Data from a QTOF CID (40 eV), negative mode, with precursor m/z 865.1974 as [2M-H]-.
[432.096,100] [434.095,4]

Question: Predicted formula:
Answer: C16H18F3N5O4S
Question: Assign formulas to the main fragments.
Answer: 432.096 C16H17F3N5O4S-
